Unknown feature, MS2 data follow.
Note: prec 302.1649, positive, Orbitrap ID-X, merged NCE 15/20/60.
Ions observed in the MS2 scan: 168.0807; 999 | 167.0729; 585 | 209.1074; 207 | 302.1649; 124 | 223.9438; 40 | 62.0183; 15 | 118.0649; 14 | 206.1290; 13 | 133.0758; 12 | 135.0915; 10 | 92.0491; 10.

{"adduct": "[M+H]+", "formula": "C20H19N3", "smiles": "CC(=NN(c1ccccc1)c1ccccc1)c1ccc(N)cc1"}
